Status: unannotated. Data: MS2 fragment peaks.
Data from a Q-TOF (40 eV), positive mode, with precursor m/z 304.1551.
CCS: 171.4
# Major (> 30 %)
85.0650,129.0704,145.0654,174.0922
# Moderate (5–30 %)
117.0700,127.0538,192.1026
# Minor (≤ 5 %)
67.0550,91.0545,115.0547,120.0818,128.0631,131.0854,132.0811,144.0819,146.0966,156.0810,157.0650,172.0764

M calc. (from [M+H]+): 304.1551 - 1.0073 = 303.1478 Da
10 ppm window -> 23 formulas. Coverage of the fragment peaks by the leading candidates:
C18H17N5 -1.9 ppm, 95%
C8H23FN5O4P +2.2 ppm, 97%
C17H21NO4 +2.5 ppm, 100%
C15H18FN5O -5.7 ppm, 100%
C17H22ClN3 -7.9 ppm, 95%
Candidate C17H21NO4 preferred (+2.5 ppm, RDBE 8); candidates such as C15H18FN5O achieve the same coverage only with more heteroatom kinds.
Peak-by-peak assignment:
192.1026 C11H14NO2+, loss of C6H8O2
174.0922 C11H12NO+, loss of C6H10O3
146.0966 C10H12N+, loss of C7H10O4
145.0654 C10H9O+, loss of C7H13NO3
132.0811 C9H10N+, loss of C8H12O4
129.0704 C10H9+, loss of C7H13NO4
127.0538 C10H7+, loss of C7H15NO4
117.0700 C9H9+, loss of C8H13NO4
85.0650 C5H9O+, loss of C12H13NO3
Possible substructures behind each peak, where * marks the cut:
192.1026 *N1CC(C(=O)O)C(c2ccccc2)C1
146.0966 *C1CN(*)CC1c1ccccc1
85.0650 *C1CCCCO1
In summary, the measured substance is O=C(O)C1CN(C(=O)C2CCCCO2)CC1c1ccccc1, of composition C17H21NO4.
